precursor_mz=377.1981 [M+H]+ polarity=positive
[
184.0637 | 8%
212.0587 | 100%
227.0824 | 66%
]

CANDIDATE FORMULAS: C19H25FN4O3 (-0.7 ppm), C22H24N4O2 (+2.4 ppm), C13H30ClFN4O5 (+5.2 ppm), C12H28N10S2 (-8.4 ppm); 69 CHNOPSFCl formulas within 10 ppm
FORMULA: C22H24N4O2
FRAGMENTS: 227.0824 C13H11N2O2+; 212.0587 C12H8N2O2+; 184.0637 C11H8N2O+
SMILES: COc1ccccc1Nc1ncccc1C(=O)N1CCC(n2cccc2)CC1
INSTRUMENT: Bruker timsTOF Pro 2
COLLISION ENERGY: 40 eV
CCS: 194.2
